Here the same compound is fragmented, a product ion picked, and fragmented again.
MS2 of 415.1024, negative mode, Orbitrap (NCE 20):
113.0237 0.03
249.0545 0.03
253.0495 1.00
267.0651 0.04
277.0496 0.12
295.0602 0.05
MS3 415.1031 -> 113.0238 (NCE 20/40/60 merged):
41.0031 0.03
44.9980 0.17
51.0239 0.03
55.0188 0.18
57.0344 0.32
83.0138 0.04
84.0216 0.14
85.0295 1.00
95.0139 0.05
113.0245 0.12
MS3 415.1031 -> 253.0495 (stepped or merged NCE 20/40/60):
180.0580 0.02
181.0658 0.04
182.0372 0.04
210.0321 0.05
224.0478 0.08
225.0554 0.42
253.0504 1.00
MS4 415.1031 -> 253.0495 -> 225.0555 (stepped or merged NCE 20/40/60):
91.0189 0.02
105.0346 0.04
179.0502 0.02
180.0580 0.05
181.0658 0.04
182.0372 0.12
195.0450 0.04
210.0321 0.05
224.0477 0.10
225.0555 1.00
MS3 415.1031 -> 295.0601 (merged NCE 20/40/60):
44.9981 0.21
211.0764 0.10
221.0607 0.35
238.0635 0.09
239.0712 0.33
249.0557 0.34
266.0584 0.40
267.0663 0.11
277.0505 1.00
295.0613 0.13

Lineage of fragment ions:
C21H19O9- -(C16H14O6)-> C5H5O3-
C21H19O9- -(C6H10O5)-> C15H9O4- -(CO)-> C14H9O3-
C21H19O9- -(C4H8O4)-> C17H11O5-
1. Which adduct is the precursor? [M-H]-
2. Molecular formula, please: C21H20O9
3. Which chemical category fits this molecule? Benzenoids > Anthracenes
4. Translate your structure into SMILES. Cc1cc(O)c2c(c1)C(=O)c1cccc(OC3OC(CO)C(O)C(O)C3O)c1C2=O
5. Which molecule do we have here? Chrysophanol-8-O-beta-D-glucopyranoside
6. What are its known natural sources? Rumex nepalensis, Rheum webbianum and 7 more
